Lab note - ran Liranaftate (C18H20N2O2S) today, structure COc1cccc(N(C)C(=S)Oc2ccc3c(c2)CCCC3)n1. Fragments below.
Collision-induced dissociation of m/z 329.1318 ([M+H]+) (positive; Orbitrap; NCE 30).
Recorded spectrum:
181.043[1.00] "C8H9N2OS+", 126.055[0.79], 149.096[0.50] "C10H13O+", 188.107[0.49], 159.091[0.41], 165.066[0.35], 160.112[0.32], 131.085[0.05] "C10H11+", 91.054[0.05] "C7H7+", 197.038[0.03] "C8H9N2O2S+"
